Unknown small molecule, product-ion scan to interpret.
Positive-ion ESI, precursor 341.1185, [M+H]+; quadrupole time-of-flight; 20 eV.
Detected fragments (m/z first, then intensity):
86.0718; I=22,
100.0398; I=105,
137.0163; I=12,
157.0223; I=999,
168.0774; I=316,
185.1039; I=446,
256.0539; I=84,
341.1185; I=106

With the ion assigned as [M+H]+, the free molecule has mass 341.1185 - 1.0073 = 340.1112.
Of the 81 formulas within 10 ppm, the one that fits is C15H18ClFN4O2 (+2.9 ppm, RDBE 8).
My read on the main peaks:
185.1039 C7H13N4O2+, loss of C8H6ClF
168.0774 C7H10N3O2+, loss of C8H9ClFN
157.0223 C8H7ClF+, loss of C7H12N4O2
Rough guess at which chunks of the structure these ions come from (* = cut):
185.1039 *NC(=O)CCc1nc(N(C)C)no1
168.0774 *C(=O)CCc1nc(N(C)C)no1
157.0223 *C(C)c1ccc(F)cc1Cl
Taken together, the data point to Fc1ccc(C(C)NC(=O)CCc2nc(N(C)C)no2)c(Cl)c1 (C15H18ClFN4O2).
